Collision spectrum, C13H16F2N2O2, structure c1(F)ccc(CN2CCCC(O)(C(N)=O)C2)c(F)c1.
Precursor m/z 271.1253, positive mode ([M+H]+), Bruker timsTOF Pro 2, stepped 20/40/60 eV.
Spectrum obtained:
x = 271.126 | I = 430 | label = C13H17F2N2O2+ / x = 226.104 | I = 97 | label = C12H14F2NO+ / x = 127.036 | I = 999 | label = C7H5F2+ / x = 107.030 | I = 52 | label = C7H4F+ / x = 101.020 | I = 76
Collision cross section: 155.7
